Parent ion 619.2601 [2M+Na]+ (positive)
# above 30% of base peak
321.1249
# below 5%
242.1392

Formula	C14H22N2O3S
Smiles	CC(C)CC(=O)NC(C)c1ccccc1NS(C)(=O)=O
Instrument	Bruker timsTOF Pro 2
Collision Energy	stepped 20/40/60 eV
Ccs	238.7
